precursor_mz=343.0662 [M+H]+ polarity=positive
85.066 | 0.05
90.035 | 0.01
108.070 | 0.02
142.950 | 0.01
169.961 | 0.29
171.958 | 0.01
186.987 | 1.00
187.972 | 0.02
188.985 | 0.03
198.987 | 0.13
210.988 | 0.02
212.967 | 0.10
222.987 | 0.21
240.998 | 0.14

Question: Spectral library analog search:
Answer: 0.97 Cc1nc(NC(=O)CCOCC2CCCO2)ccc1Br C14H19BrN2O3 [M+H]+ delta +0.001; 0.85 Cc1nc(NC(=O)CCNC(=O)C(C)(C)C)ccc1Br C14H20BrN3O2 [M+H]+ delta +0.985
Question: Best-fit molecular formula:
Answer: C14H19BrN2O3
Question: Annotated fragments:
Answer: 222.987 C9H8BrN2+, 186.987 C6H8BrN2+, 169.961 C6H5BrN+
Question: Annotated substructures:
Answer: amide, pyridine, aryl bromide
Question: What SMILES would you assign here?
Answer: Brc1cnc(NC(=O)CCOCC2CCCO2)cc1C
Question: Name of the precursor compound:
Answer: N-(5-bromo-4-methylpyridin-2-yl)-3-[(oxolan-2-yl)methoxy]propanamide
Question: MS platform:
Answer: Bruker timsTOF Pro 2
Question: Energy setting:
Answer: 40 eV
Question: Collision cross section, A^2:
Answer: 167.3
